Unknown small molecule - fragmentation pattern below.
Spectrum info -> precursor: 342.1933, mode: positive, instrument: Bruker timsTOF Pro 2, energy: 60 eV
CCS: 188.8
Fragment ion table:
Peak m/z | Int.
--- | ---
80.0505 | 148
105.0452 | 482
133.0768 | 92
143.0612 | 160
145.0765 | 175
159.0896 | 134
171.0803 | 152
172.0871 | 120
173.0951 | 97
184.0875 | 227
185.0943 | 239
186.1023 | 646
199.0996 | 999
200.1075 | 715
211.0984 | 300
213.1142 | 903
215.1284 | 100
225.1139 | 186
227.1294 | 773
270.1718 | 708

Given [M+H]+, one obtains M = 342.1933 - 1.0073 = 341.1860 Da.
Exam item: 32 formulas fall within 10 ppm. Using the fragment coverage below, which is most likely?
C9H25FN9O2P +2.2 ppm, 51%
C18H23N5O2 +2.5 ppm, 81%
C10H27N7O4S +4.4 ppm, 83%
Tied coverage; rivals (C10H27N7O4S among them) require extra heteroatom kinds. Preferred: C18H23N5O2, +2.5 ppm, RDBE 10.
Fragment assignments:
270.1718 C15H20N5+, loss of C3H4O2
227.1294 C13H15N4+, loss of C5H9NO2
213.1142 C12H13N4+, loss of C6H11NO2
211.0984 C12H11N4+, loss of C6H13NO2
199.0996 C11H11N4+, loss of C7H13NO2
186.1023 C11H12N3+, loss of C7H12N2O2
105.0452 C6H5N2+, loss of C12H19N3O2
Interpreted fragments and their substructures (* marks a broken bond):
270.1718 *N1CCN(c2nc(-c3ccncc3)nc(C)c2C)CC1
199.0996 *N(*)c1nc(-c2ccncc2)nc(C)c1C
186.1023 *c1nc(-c2ccncc2)nc(C)c1C
105.0452 *c1nc(*)c(C)c(C)n1
Output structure CCOC(=O)N1CCN(c2nc(-c3ccncc3)nc(C)c2C)CC1, formula C18H23N5O2.
Caveat: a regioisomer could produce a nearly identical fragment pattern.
